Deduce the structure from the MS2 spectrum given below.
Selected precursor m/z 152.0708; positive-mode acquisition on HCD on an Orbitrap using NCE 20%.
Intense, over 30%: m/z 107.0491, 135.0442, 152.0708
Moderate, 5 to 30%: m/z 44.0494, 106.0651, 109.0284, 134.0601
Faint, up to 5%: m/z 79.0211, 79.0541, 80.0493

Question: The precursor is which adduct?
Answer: [M+H-H2O]+
Question: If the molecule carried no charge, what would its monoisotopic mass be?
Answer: 169.0739
Question: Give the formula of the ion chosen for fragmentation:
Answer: C8H10NO2+
Question: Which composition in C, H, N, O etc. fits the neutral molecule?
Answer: C8H11NO3
Question: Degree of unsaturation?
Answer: 4
Question: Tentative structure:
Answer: NCC(O)c1ccc(O)c(O)c1
Question: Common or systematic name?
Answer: norepinephrine
